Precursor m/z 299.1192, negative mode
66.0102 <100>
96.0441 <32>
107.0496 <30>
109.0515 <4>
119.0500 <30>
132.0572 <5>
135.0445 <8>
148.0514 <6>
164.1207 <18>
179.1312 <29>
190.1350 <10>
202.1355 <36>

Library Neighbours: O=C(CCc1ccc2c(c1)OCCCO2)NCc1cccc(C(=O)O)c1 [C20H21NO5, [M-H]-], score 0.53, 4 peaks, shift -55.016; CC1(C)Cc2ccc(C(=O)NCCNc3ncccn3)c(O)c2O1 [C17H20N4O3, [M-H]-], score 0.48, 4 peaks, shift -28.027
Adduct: [M-H]-
Candidate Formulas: C12H20N4O3S (+2.9 ppm), C10H22F2N4S2 (+3.6 ppm), C15H16F4N2 (+5.0 ppm), C7H21ClN8OS (+5.7 ppm); 37 CHNOPSFCl formulas within 10 ppm
Formula: C12H20N4O3S
Groups: amide, sulfone
Smiles: CC(C(N)=O)S(=O)(=O)c1nc(CCC2CCCC2)n[nH]1
Instrument: Bruker timsTOF Pro 2
Collision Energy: 60 eV
Ccs: 172.0
